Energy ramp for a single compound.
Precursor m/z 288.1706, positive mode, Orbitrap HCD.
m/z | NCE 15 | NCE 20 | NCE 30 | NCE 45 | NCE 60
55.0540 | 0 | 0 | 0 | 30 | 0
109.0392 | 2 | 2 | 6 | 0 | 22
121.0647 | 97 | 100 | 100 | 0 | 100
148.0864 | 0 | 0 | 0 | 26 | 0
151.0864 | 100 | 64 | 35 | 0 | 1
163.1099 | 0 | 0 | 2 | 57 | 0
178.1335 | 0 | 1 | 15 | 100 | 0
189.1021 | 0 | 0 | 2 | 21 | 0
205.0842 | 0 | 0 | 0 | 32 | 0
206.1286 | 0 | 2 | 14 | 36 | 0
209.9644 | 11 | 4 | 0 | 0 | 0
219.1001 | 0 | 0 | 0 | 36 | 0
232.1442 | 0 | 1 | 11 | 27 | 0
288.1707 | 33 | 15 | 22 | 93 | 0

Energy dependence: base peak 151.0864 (C8H11N2O+) at low CE -> 121.0647 (C8H9O+) at high CE.
ADDUCT: [M+H]+
FORMULA: C16H21N3O2
SMILES: COc1ccc(CNC(=O)c2cnn(C(C)C)c2C)cc1
